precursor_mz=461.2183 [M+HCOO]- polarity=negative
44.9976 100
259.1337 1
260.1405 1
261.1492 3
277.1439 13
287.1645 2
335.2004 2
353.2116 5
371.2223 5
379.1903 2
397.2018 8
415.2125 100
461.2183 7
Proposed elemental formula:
C24H32O6
MS2 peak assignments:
415.2125 C24H31O6-, 397.2018 C24H29O5-, 371.2223 C23H31O4-, 353.2116 C23H29O3-, 277.1439 C16H21O4-
Report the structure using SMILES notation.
CC12CCC(O)CC1CCC1C2C(=O)C(O)C2(C)C(c3ccc(=O)oc3)CCC12O
MS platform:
Orbitrap ID-X, MSn scans merged into one pseudo-MS2
CE:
merged NCE 20/30/40/60
